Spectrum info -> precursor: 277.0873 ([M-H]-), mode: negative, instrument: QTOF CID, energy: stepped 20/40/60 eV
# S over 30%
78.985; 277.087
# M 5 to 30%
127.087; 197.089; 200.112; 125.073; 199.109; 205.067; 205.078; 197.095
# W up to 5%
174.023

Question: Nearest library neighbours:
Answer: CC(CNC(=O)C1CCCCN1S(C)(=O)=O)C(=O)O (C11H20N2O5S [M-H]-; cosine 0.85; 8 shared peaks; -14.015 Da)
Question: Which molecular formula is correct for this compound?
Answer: C10H18N2O5S
Question: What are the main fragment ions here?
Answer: 205.078 C8H15NO3S-, 205.067 C7H13N2O3S-, 199.109 C9H15N2O3-, 174.023 C6H8NO3S-, 127.087 C6H11N2O-, 125.073 C6H9N2O-, 78.985 CH3O2S-
Question: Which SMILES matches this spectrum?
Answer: CN(CCC(=O)O)C(=O)C1CCCN1S(C)(=O)=O
